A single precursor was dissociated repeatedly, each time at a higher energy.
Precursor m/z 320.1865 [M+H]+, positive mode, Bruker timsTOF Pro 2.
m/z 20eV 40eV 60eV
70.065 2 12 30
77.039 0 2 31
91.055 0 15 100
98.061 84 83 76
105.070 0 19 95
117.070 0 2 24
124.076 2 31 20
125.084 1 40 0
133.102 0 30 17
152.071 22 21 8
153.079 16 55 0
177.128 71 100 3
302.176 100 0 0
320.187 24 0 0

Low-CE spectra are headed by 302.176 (C18H24NO3+); high-CE spectra are headed by 91.055 (C7H7+).
FRAGMENTS	302.176 C18H24NO3+, 177.128 C12H17O+, 153.079 C8H11NO2+, 152.071 C8H10NO2+, 133.102 C10H13+, 125.084 C7H11NO+, 124.076 C7H10NO+, 117.070 C9H9+
FORMULA	C18H25NO4
SMILES	CC(Oc1ccc(C(C)(C)C)cc1)C(=O)NC1CC(C(=O)O)C1
